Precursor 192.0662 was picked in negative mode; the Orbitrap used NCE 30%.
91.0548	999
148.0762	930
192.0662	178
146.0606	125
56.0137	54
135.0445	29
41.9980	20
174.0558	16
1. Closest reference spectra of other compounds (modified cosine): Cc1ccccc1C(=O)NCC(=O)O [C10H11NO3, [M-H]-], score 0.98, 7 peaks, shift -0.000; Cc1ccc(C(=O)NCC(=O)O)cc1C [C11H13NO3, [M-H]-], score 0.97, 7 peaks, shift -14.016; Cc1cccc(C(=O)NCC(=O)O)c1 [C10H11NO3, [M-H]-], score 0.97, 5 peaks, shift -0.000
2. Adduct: [M-H]-
3. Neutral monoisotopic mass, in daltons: 193.0739
4. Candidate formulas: C8H13F2NS (-1.0 ppm), C10H11NO3 (-2.2 ppm), C5H12ClN5O (+2.3 ppm)
5. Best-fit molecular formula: C10H11NO3
6. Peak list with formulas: 148.0762 C9H10NO-, 146.0606 C9H8NO-, 91.0548 C7H7-, 56.0137 C2H2NO-
7. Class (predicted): Organic acids and derivatives > Carboxylic acids and derivatives
8. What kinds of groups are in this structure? carboxylic acid; amide; benzene ring
9. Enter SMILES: Cc1ccc(C(=O)NCC(=O)O)cc1
10. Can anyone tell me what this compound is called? 4-Methylhippuric acid
